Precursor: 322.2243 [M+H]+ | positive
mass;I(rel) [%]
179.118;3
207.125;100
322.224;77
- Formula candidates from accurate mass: C16H27N5O2 (+1.7 ppm), C13H28FN5O3 (-1.9 ppm), C11H25F2N9 (-9.6 ppm); 10 CHNOPSFCl formulas within 10 ppm
- What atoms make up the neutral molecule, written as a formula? C16H27N5O2
- Inferred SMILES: O=C(C1CCc2[nH]nnc2C1)N(C)CCN1CCOC(C)(C)C1
- Chemical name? N-[2-(2,2-dimethylmorpholin-4-yl)ethyl]-N-methyl-4,5,6,7-tetrahydro-1H-1,2,3-benzotriazole-5-carboxamide
- Instrument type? Bruker timsTOF Pro 2
- Energy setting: 20 eV
- Collision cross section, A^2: 176.3
